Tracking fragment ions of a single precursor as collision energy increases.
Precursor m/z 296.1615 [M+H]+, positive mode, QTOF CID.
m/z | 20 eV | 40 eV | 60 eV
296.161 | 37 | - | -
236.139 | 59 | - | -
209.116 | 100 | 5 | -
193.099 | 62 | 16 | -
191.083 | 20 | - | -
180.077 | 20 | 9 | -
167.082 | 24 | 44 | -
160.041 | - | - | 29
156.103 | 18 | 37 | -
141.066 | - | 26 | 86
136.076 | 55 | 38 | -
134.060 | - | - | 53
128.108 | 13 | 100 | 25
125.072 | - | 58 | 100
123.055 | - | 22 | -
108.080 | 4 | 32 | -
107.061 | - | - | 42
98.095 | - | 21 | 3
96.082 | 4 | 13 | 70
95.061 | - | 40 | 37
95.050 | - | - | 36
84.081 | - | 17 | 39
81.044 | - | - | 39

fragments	236.139 C12H18N3O2+; 193.099 C10H13N2O2+; 191.083 C10H11N2O2+; 180.077 C8H10N3O2+; 156.103 C8H14NO2+; 141.066 C6H9N2O2+; 136.076 C8H10NO+; 128.108 C7H14NO+
formula	C14H21N3O4
smiles	COC(=O)C(C)N(Cc1cc(=O)n(C)c(=O)n1C)C1CC1
